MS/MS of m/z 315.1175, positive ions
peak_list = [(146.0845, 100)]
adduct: [M+H]+
candidate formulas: C22H15FO (-1.5 ppm), C17H18N2O2S (+4.2 ppm), C9H15ClN10O (-5.3 ppm); 52 CHNOPSFCl formulas within 10 ppm
formula: C17H18N2O2S
fragments: 146.0845 C9H10N2+
smiles: COCc1ccc(S(=O)Cc2cn3c(C)cccc3n2)cc1
instrument: Bruker timsTOF Pro 2
collision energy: 20 eV
ccs: 170.2
